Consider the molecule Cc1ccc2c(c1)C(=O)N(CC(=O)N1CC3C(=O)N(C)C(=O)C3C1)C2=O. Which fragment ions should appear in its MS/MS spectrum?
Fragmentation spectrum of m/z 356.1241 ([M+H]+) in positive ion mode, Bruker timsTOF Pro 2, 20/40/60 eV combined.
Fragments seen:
• 91.0546 → 6 (C7H7+)
• 119.0493 → 4 (C8H7O+)
• 147.0443 → 10 (C9H7O2+)
• 155.0819 → 3 (C7H11N2O2+)
• 174.0554 → 100 (C10H8NO2+)
• 356.1248 → 10 (C18H18N3O5+)
